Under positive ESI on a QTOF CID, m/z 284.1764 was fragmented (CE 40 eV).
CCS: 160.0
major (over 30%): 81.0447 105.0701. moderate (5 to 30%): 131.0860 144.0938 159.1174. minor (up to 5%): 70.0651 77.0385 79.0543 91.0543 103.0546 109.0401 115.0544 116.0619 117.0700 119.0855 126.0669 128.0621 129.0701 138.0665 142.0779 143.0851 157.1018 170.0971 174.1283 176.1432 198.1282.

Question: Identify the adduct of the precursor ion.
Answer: [M+H]+
Question: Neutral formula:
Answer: C17H21N3O
Question: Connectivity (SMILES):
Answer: Cc1ccc(CC2CCCN2C(=O)Cn2cccn2)cc1
